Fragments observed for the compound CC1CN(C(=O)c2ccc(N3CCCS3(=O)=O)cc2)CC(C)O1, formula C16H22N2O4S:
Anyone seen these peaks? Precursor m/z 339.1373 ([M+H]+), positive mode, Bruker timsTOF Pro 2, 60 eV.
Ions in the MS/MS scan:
```
77.039|0.11 = C6H5+
78.034|0.12 = C5H4N+
104.050|0.32 = C7H6N+
117.058|0.09 = C8H7N+
130.066|0.02 = C9H8N+
131.073|0.02 = C9H9N+
132.045|1.00 = C8H6NO+
160.077|0.03 = C10H10NO+
224.039|0.12 = C10H10NO3S+
```
Collision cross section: 183.4
